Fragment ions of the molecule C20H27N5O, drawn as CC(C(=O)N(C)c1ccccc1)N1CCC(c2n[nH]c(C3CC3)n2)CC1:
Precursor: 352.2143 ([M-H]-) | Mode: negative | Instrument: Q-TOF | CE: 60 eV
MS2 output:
major (> 30 %) at m/z 106.0666 [C7H8N-] 134.0722 [C7H8N3-] 147.0799 [C10H11O-] 148.0879 [C8H10N3-] 160.0875 [C9H10N3-] 217.1471 [C12H17N4-].
moderate (5–30 %) at m/z 162.1032 [C9H12N3-] 174.1034 [C10H12N3-].
